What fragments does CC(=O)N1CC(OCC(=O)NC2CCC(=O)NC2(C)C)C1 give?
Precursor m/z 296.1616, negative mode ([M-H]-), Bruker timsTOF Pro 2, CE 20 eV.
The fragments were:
112.0396 14 C5H6NO2-
116.0349 13
141.1042 4 C7H13N2O-
179.1188 48 C10H15N2O-
183.1130 4 C9H15N2O2-
199.1091 100 C9H15N2O3-
237.1252 6 C12H17N2O3-
296.1631 57 C14H22N3O4-
